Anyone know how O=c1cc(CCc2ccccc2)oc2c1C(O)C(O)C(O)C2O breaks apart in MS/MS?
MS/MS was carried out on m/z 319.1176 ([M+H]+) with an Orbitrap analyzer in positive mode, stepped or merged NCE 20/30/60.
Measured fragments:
**high, above 30% of base peak** 91.054 [C7H7+], 164.047 [C9H8O3+], 255.102 [C16H15O3+], 301.108 [C17H17O5+]
**mid, 5-30%** 105.070 [C8H9+], 129.070, 136.052 [C8H8O2+], 227.107 [C15H15O2+], 283.097 [C17H15O4+], 319.118 [C17H19O6+]
